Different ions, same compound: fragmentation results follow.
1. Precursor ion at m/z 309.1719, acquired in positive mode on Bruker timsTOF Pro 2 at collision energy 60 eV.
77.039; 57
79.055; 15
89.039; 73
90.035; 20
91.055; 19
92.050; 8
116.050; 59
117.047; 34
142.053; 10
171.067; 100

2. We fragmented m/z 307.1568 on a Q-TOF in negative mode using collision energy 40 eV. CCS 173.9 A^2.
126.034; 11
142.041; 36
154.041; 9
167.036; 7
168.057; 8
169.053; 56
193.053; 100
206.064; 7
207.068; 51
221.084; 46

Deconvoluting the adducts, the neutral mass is 308.1646 from 309.1719 as [M+H]+; 308.1641 from 307.1568 as [M-H]-.
Which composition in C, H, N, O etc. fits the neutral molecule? C18H20N4O
Give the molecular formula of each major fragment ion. from the [M+H]+ precursor, 171.067 C9H7N4+; 92.050 C6H6N+; 91.055 C7H7+; 79.055 C6H7+; 77.039 C6H5+
Annotated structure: N#Cc1nnc2ccccc2c1NC(C1CC1)C(CO)C1CC1
